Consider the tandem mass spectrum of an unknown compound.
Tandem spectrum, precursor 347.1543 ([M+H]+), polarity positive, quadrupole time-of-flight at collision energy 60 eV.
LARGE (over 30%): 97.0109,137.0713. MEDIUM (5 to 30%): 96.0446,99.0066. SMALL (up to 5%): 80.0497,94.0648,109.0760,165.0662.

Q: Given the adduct [M+H]+, what is the neutral mass? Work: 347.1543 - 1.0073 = 346.1470 Da.
formula_candidates=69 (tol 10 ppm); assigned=C17H22N4O2S; error=+2.0 ppm; rdbe=9
MS2 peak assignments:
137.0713 C7H9N2O+, loss of C10H14N2OS
97.0109 C5H5S+, loss of C12H18N4O2
96.0446 C5H6NO+, loss of C12H17N3OS
Correct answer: Cc1nc(C)c(CC(=O)N2CCN(Cc3cccs3)CC2)c(=O)[nH]1 with formula C17H22N4O2S
